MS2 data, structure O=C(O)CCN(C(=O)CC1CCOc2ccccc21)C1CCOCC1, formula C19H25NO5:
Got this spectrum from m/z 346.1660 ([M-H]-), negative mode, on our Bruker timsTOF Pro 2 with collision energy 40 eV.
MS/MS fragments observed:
100.076 (7), 112.077 (3), 147.081 (89), 172.099 (100), 173.061 (18), 274.142 (23)
